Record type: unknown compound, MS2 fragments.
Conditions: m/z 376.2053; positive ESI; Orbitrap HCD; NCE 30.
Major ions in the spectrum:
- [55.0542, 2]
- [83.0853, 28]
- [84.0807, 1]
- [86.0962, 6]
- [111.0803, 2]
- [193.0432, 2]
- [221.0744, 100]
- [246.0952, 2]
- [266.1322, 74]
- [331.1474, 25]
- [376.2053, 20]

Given [M+H]+, one obtains M = 376.2053 - 1.0073 = 375.1980 Da.
Taking C20H29N3O2S from the 34 candidates at 5 ppm (-0.1 ppm error, RDBE 8).
Main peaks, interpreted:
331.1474 C18H23N2O2S+, loss of dimethylamine or ethylamine (C2H7N)
266.1322 C13H20N3OS+, loss of C7H10O
221.0744 C11H13N2OS+, loss of C9H17NO
86.0962 C5H12N+, loss of C15H18N2O2S
83.0853 C6H11+, loss of C14H19N3O2S
Note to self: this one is n1c(N(CCCN(C)C)C(=O)C2CCCCC2)sc2ccc(OC)cc12, C20H29N3O2S.
